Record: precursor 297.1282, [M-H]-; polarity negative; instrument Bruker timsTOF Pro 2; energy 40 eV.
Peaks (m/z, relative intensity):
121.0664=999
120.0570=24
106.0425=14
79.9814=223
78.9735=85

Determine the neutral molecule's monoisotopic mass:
298.1351
Parent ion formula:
C14H21N2O3S-
Which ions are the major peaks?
121.0664 C8H9O-, 79.9814 H2NO2S-, 78.9735 HNO2S-
The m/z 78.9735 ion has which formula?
HNO2S-
Precursor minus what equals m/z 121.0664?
C6H12N2O2S
What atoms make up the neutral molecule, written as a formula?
C14H22N2O3S
Unsaturation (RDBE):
5
Functional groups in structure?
tertiary amine; sulfonamide; benzene ring; pyrrolidine
Annotated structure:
Cc1cc(C)cc(OCCN2CCC(S(N)(=O)=O)C2)c1
